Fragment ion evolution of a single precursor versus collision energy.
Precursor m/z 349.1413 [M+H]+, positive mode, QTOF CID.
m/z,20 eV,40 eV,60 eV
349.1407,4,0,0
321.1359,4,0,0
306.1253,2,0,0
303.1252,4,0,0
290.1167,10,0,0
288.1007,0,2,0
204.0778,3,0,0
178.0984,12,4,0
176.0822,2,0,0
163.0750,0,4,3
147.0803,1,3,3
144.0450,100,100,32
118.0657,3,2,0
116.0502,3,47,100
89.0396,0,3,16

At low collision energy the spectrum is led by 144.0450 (C9H6NO+); at high energy, 116.0502 (C8H6N+) takes over.
FORMULA	C18H16N6O2
SMILES	COc1ccc(NC(=O)c2ccc3cc[nH]c3c2)cc1-n1nnnc1C
